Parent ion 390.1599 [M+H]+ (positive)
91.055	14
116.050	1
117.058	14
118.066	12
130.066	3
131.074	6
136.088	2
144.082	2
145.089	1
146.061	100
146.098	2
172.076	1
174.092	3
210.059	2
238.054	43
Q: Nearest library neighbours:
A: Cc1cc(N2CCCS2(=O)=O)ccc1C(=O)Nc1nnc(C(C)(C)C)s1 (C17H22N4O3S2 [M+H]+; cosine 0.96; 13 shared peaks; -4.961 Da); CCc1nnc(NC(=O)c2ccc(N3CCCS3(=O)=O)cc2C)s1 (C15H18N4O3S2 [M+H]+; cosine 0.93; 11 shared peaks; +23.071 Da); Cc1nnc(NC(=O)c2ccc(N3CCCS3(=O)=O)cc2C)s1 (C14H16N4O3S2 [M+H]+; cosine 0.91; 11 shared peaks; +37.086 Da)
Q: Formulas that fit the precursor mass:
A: C18H23N5O3S (+1.2 ppm), C15H27ClF3N3OS (+2.8 ppm), C16H28N3O4PS (-3.1 ppm), C15H25Cl2N7O (+7.3 ppm); 104 CHNOPSFCl formulas within 10 ppm
Q: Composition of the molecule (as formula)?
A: C18H23N5O3S
Q: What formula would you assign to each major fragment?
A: 238.054 C11H12NO3S+; 146.061 C9H8NO+; 118.066 C8H8N+; 117.058 C8H7N+; 91.055 C7H7+
Q: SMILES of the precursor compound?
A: Cc1cc(N2CCCS2(=O)=O)ccc1C(=O)NCc1nnc2n1CCCC2
Q: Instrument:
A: Bruker timsTOF Pro 2
Q: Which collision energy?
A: 60 eV
Q: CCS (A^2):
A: 203.2
